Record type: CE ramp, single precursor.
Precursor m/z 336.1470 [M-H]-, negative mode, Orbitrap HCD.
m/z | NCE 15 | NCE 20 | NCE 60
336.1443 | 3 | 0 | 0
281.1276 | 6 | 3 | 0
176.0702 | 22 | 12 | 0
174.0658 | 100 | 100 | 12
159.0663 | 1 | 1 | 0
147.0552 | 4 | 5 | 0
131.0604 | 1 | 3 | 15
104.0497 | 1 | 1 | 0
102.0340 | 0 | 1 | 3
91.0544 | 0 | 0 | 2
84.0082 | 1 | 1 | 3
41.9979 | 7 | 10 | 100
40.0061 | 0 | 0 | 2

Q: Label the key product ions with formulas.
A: 41.9979 CNO-
Q: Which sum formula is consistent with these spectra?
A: C18H19N5O2
Q: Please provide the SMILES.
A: O=C(NC(CO)Cc1ccccc1)C(c1ccccc1)n1cnnn1
